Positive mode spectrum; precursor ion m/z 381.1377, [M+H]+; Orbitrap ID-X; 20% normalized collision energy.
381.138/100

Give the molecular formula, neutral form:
C20H20N4O2S
